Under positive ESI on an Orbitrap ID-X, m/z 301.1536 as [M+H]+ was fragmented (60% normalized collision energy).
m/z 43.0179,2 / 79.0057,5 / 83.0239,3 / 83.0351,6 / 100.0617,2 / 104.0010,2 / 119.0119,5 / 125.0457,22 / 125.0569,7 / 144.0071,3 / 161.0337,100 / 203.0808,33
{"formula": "C12H21ClN6O", "groups": "amide; aryl chloride", "smiles": "c1(Cl)nc(NC(C)C)nc(N(CCCC)NC(C)=O)n1"}
